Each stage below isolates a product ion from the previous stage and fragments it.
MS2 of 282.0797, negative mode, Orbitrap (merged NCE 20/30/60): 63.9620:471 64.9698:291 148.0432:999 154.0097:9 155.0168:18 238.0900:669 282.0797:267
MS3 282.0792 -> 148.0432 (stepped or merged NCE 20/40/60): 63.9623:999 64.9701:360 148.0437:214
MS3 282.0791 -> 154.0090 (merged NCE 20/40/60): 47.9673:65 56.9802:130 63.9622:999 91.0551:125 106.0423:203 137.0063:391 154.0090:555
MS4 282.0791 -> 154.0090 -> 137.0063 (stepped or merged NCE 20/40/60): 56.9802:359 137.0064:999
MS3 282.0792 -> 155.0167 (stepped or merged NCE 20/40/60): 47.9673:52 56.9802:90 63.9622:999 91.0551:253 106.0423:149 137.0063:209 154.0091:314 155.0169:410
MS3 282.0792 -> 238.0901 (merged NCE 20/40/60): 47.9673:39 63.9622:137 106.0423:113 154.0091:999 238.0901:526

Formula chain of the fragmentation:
C13H16NO4S- -(C8H6O2)-> C5H10NO2S-
C13H16NO4S- -(C6H10NO2)-> C7H6O2S- -(HO)-> C7H5OS-
C13H16NO4S- -(C6H9NO2)-> C7H7O2S-
C13H16NO4S- -(CO2)-> C12H16NO2S-
1. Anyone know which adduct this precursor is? [M-H]-
2. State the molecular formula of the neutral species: C13H17NO4S
3. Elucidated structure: Cc1ccc(S(=O)(=O)N2CCCCC2)cc1C(=O)O
4. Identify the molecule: 2-methyl-5-(piperidin-1-ylsulfonyl)benzoic acid
